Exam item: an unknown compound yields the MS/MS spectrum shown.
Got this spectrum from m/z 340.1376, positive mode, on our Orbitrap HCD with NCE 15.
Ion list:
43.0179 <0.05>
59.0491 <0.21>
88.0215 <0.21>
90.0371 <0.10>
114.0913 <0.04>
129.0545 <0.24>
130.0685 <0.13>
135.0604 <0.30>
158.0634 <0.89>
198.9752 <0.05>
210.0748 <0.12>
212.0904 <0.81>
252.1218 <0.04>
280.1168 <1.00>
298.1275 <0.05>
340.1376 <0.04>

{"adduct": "[M+H]+", "formula": "C17H22FNO3S", "smiles": "C1(c2ccccc2F)CCN(C(=O)C(C)(C)OC(C)=O)CCS1"}
